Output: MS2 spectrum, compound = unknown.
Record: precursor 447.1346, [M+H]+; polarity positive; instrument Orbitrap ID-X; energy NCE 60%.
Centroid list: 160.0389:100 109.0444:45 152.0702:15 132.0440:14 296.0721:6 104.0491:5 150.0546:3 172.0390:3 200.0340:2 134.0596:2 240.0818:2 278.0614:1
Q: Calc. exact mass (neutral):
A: 446.1278
Q: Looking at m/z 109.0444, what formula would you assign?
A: C7H6F+
Q: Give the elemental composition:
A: C25H19FN2O5
Q: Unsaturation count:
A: 17
Q: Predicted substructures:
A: amide; benzene ring; furan; aryl fluoride
Q: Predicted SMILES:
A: O=C(Cc1ccc(F)cc1)Nc1c(C(=O)Nc2ccc3c(c2)OCCO3)oc2ccccc12
